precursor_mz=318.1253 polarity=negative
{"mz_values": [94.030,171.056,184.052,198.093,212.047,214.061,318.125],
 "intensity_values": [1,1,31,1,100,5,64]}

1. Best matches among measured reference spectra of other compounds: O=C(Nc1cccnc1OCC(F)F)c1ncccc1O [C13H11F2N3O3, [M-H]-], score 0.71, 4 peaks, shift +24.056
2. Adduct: [M-H]-
3. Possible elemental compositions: C19H17N3O2 (+1.6 ppm), C8H20ClF2N7O2 (-2.9 ppm), C9H23FN3O6P (+5.4 ppm); 44 CHNOPSFCl formulas within 10 ppm
4. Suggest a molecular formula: C19H17N3O2
5. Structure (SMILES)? CC(Oc1ccc(C(=O)Nc2ccncc2)cn1)c1ccccc1
6. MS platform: Bruker timsTOF Pro 2
7. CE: 20/40/60 eV combined
8. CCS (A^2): 187.2
